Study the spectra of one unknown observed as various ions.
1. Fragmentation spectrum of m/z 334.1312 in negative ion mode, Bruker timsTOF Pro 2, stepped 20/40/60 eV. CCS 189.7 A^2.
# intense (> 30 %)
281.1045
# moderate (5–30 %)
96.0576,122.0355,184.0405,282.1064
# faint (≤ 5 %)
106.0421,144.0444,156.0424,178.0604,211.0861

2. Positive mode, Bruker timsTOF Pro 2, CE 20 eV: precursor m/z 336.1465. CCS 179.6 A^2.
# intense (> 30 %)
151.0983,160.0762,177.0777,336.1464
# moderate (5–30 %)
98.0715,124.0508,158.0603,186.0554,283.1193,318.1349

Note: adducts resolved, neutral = 335.1385 from 334.1312 as [M-H]-; 335.1392 from 336.1465 as [M+H]+.
Best-fit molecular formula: C18H17N5O2
Key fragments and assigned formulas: from the [M-H]- precursor, 281.1045 C15H13N4O2-, 184.0405 C11H6NO2-, 122.0355 C5H4N3O-, 96.0576 C4H6N3-
Annotated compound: N-[1-(2-cyanoethyl)-3-methyl-1H-pyrazol-5-yl]-2-(2-phenyl-1,3-oxazol-4-yl)acetamide
Structure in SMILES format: Cc1cc(NC(=O)Cc2coc(-c3ccccc3)n2)n(CCC#N)n1
